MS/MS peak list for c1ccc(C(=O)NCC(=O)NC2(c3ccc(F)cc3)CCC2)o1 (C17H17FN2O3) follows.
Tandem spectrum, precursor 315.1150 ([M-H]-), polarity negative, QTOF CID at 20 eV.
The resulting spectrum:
{"moz": [287.0838, 315.1156, 247.0889, 219.0574, 164.0518, 150.0203, 177.0471, 166.0512],
 "intensity": [100, 42, 20, 12, 11, 8, 5, 5]}
